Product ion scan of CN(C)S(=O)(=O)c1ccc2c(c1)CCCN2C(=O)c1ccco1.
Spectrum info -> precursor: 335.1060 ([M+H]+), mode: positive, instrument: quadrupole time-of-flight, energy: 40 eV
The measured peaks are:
high: [226.087 [C14H12NO2+]; 132.081 [C9H10N+]; 95.013 [C5H3O2+]]
mid: [199.099; 198.092 [C13H12NO+]; 198.056 [C12H8NO2+]; 184.076 [C12H10NO+]; 173.084 [C11H11NO+]; 170.097 [C12H12N+]; 170.060 [C11H8NO+]]
low: [242.082; 210.092 [C14H12NO+]; 159.068 [C10H9NO+]; 148.076; 132.046 [C8H6NO+]; 130.065 [C9H8N+]]
